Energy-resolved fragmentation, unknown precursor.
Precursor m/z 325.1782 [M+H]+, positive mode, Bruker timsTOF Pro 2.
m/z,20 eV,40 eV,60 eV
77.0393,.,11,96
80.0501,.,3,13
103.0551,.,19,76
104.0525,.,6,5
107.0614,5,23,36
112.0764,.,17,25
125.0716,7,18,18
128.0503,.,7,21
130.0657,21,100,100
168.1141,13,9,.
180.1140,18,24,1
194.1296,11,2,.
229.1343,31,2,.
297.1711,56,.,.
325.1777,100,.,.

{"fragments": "180.1140 C9H14N3O+, 168.1141 C8H14N3O+, 125.0716 C6H9N2O+, 112.0764 C6H10NO+, 107.0614 C6H7N2+, 80.0501 C5H6N+, 77.0393 C6H5+", "formula": "C17H20N6O", "smiles": "c1ccc(-n2cc(CN3CCOC(Cn4cccn4)C3)nn2)cc1"}
